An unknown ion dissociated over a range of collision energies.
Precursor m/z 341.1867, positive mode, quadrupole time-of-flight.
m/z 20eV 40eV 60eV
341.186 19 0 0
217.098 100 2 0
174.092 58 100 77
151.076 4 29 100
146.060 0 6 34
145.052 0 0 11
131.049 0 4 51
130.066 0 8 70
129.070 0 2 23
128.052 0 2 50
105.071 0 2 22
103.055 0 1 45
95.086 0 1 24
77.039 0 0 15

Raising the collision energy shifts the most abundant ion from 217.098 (C12H13N2O2+) to 151.076 (C9H11O2+).
Adduct: [M+H]+
Fragments: 217.098 C12H13N2O2+, 174.092 C11H12NO+, 151.076 C9H11O2+, 146.060 C9H8NO+, 145.052 C9H7NO+, 131.049 C9H7O+, 130.066 C9H8N+, 129.070 C10H9+
Formula: C20H24N2O3
Smiles: CCc1cc(C(=O)NCCN2CCc3ccccc3C2=O)oc1CC
